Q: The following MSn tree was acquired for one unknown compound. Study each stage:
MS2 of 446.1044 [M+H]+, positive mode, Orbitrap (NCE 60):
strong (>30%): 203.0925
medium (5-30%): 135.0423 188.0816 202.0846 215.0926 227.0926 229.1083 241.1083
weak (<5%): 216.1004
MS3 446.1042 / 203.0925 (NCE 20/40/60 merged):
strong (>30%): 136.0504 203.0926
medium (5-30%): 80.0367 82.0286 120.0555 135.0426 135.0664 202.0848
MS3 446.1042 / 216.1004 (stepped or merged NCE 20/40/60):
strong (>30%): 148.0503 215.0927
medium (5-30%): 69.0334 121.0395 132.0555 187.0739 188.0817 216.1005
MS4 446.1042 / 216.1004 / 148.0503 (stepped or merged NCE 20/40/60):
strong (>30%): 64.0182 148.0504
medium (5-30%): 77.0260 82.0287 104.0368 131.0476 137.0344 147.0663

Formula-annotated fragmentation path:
C20H21ClN5O3S+, minus C10H10ClNO2S gives C10H11N4O+
{"formula": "C20H20ClN5O3S", "smiles": "O=S(=O)(c1cccc(Cl)c1)N1CCN(c2ccc(-c3noc(C4CC4)n3)cn2)CC1"}
